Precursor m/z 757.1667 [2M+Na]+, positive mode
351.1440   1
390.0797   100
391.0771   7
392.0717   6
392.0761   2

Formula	C17H18FNO5S
Instrument	Bruker timsTOF Pro 2
Collision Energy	20 eV
Ccs	261.7
